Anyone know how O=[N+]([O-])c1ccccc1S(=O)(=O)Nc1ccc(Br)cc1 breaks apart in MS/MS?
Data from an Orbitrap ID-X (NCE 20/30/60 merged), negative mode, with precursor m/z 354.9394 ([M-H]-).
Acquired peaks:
moz:45.9930 | relInt:0.169 | annotation:NO2-; moz:78.9184 | relInt:1.000 | annotation:Br-
moz:168.9527 | relInt:0.071 | annotation:C6H4BrN-; moz:169.9605 | relInt:0.026 | annotation:C6H5BrN-
moz:243.9763 | relInt:0.047; moz:259.9711 | relInt:0.021
moz:290.9774 | relInt:0.225; moz:307.9385 | relInt:0.144 | annotation:C12H7BrNO2S-
moz:354.9395 | relInt:0.774 | annotation:C12H8BrN2O4S-
